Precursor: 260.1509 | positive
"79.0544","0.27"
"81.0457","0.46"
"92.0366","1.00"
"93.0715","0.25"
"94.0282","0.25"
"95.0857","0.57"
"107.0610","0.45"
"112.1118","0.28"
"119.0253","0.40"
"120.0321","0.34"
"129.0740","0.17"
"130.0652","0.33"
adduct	[M+H]+
formula	C13H17N5O
fragments	112.1118 C7H14N+, 95.0857 C7H11+, 79.0544 C6H7+
name	2,2,5-trimethyl-1-{[1,2,3,4]tetrazolo[1,5-a]pyridine-6-carbonyl}pyrrolidine
smiles	CC1CCC(C)(C)N1C(=O)c1ccc2nnnn2c1
instrument	Bruker timsTOF Pro 2
collision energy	60 eV
ccs	162.4
